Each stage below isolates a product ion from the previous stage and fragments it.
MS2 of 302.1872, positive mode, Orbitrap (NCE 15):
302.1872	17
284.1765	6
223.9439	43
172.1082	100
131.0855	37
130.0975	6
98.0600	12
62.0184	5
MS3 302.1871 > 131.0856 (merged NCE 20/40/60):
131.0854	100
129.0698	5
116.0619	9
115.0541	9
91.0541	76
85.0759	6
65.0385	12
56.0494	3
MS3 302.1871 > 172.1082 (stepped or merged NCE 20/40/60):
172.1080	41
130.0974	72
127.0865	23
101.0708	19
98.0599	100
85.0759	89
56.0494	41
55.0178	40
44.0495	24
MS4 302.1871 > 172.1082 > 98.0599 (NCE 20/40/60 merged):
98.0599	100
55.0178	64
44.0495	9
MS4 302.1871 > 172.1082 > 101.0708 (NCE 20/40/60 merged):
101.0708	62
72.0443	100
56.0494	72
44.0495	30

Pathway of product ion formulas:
C17H24N3O2+ -(C7H13N3O2)-> C10H11+
C17H24N3O2+ -(C10H10)-> C7H14N3O2+ -(C2H6N2O)-> C5H8NO+
C17H24N3O2+ -(C10H10)-> C7H14N3O2+ -(C3H5NO)-> C4H9N2O+
1. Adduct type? [M+H]+
2. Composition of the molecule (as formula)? C17H23N3O2
3. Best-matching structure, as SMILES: O=C1CCN(CC(=O)NC2CCCc3ccccc32)CCN1
